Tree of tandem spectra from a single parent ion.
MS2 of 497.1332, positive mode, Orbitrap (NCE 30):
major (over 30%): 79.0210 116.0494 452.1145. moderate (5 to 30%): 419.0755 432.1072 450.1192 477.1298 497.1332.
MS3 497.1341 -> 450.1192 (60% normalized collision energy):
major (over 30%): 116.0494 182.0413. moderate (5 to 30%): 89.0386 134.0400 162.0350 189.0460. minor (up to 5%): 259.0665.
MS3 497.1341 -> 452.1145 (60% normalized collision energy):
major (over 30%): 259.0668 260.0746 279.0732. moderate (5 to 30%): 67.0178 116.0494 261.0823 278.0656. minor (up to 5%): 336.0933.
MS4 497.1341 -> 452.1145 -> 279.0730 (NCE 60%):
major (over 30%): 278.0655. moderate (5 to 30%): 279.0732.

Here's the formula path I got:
C24H17F4N6O2+ -(CH2FN)-> C23H15F3N5O2+
C24H17F4N6O2+ -(CH3NO)-> C23H14F4N5O+
What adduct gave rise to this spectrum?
[M+H]+
Formula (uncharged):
C24H16F4N6O2
Best-matching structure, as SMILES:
Cc1c(NC(=O)c2cc(C(N)=O)nc3cc(F)ccc23)c(C(F)(F)F)nn1Cc1ccc(C#N)cc1
